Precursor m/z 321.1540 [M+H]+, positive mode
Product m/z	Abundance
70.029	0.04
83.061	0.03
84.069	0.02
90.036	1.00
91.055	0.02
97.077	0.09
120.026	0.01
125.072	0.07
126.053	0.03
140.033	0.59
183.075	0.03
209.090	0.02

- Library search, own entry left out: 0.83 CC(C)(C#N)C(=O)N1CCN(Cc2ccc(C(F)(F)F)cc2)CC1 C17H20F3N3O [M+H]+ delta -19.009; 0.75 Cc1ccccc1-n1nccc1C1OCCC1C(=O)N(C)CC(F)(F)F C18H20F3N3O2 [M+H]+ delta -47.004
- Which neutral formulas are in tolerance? C13H19F3N4O2 (+2.2 ppm), C18H24O3S (+6.6 ppm), C10H23F3N4O2S (-8.3 ppm); 35 CHNOPSFCl formulas within 10 ppm
- Assigned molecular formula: C13H19F3N4O2
- Main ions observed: 183.075 C6H10F3N2O+; 140.033 C4H5F3NO+; 97.077 C5H9N2+; 83.061 C4H7N2+; 70.029 C3H4NO+
- Structure, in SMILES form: Cc1cc(CN2CCN(C(=O)N(C)CC(F)(F)F)CC2)no1
- Name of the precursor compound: N-methyl-4-[(5-methyl-1,2-oxazol-3-yl)methyl]-N-(2,2,2-trifluoroethyl)piperazine-1-carboxamide
- MS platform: Bruker timsTOF Pro 2
- CE: 60 eV
- CCS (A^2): 169.2
